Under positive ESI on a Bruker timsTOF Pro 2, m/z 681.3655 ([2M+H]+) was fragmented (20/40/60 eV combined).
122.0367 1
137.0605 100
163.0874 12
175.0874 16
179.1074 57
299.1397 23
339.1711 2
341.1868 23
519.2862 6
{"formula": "C20H24N2O3", "smiles": "COc1cc(CNc2ccc3c(c2)C(=O)NCC3)ccc1OC(C)C"}
